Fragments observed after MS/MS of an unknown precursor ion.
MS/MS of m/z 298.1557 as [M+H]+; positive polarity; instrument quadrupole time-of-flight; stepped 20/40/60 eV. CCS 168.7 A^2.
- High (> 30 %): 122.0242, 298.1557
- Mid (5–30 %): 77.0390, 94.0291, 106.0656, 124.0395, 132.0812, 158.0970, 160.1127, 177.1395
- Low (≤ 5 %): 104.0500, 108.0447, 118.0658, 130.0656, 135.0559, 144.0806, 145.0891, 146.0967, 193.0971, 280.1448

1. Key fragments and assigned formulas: 177.1395 C11H17N2+, 160.1127 C11H14N+, 158.0970 C11H12N+, 124.0395 C6H6NO2+, 122.0242 C6H4NO2+, 106.0656 C7H8N+, 94.0291 C5H4NO+, 77.0390 C6H5+
2. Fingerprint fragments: 77.0390 = phenyl
3. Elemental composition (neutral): C17H19N3O2
4. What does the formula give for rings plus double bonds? 10
5. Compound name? 2-hydroxy-N-[(1-phenylpyrrolidin-3-yl)methyl]pyridine-3-carboxamide
6. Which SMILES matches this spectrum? O=C(NCC1CCN(c2ccccc2)C1)c1cccnc1O
